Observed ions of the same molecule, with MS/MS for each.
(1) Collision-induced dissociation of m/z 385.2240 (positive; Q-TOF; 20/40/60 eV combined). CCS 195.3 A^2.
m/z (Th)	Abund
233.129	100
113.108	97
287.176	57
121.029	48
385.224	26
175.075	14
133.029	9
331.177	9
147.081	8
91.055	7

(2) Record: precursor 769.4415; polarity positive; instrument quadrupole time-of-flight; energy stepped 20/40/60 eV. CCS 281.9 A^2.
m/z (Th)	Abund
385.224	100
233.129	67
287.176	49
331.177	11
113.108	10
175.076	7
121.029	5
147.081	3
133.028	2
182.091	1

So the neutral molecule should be 384.2167 from 385.2240 as [M+H]+, 384.2171 from 769.4415 as [2M+H]+.
Molecular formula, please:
C21H28N4O3
Annotated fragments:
from the [2M+H]+ precursor, 385.224 C21H29N4O3+, 331.177 C17H23N4O3+, 287.176 C17H23N2O2+, 233.129 C13H17N2O2+, 113.108 C6H13N2+
Deduced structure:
C1CN(C(C)c2nc(CC)no2)CCN1C(=O)c1ccccc1OCC1CC1
